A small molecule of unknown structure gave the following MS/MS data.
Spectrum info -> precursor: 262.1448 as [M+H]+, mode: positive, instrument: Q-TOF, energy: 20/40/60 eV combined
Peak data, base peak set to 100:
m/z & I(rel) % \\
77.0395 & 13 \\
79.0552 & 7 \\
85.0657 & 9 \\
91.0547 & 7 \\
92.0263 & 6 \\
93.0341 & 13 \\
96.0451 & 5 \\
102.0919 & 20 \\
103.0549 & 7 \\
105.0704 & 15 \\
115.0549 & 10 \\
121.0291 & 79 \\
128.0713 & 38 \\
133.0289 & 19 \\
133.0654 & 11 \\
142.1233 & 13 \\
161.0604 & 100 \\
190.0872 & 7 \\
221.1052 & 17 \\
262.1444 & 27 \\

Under [M+H]+, neutral M equals 262.1448 - 1.0073 = 261.1375 Da.
Mass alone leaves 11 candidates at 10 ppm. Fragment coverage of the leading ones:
C8H19N7OS +1.3 ppm, 22%
C15H19NO3 +3.9 ppm, 93%
C10H20ClN5O +7.2 ppm, 63%
C9H20N5O2P +7.9 ppm, 66%
C8H16FN7O2 +9.9 ppm, 62%
Best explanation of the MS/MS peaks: C15H19NO3 (+3.9 ppm, RDBE 7).
MS2 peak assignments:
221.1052 C12H15NO3+, loss of C3H5
161.0604 C10H9O2+, loss of C5H11NO
133.0289 C8H5O2+, loss of C7H15NO
128.0713 C6H10NO2+, loss of C9H10O
121.0291 C7H5O2+, loss of C8H15NO
105.0704 C8H9+, loss of C7H11NO3
102.0919 C5H12NO+, loss of C10H8O2
On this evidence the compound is 3-(methoxymethyl)-1-[2-(prop-2-en-1-yloxy)benzoyl]azetidine (C15H19NO3), SMILES C=CCOc1ccccc1C(=O)N1CC(COC)C1.
